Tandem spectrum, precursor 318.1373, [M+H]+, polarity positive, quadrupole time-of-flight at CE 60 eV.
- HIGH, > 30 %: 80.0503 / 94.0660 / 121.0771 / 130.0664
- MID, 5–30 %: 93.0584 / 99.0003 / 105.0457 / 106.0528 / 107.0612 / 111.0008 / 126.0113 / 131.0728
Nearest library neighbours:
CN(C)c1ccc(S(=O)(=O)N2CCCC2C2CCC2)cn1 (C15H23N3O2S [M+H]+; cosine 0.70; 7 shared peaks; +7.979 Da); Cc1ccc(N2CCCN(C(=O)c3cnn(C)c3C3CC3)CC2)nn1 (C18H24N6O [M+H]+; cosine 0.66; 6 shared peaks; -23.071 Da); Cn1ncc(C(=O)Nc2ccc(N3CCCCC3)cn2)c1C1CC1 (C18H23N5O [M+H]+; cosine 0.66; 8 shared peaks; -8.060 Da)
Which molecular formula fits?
C17H20ClN3O
Hydrogen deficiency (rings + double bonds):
9
Annotated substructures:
amide; benzene ring; pyrazole; aryl chloride
Any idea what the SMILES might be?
CC(C)N(C(=O)C1CC1c1cnn(C)c1)c1ccc(Cl)cc1
